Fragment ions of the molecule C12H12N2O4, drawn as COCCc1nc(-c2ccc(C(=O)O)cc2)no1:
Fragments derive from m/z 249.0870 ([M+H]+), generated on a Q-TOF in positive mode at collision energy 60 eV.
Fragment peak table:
above 30% of base peak	75.0248, 90.0334, 91.0378
5-30%	117.0468
Ion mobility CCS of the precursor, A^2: 155.7
